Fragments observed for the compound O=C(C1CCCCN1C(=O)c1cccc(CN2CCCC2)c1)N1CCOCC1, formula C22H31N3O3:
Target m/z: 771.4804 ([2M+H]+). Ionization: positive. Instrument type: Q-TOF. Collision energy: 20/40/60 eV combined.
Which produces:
299.176 ... 1.000 = C18H23N2O2+
386.245 ... 0.977 = C22H32N3O3+
271.181 ... 0.571 = C17H23N2O+
188.107 ... 0.134 = C12H14NO+
119.050 ... 0.045 = C8H7O+
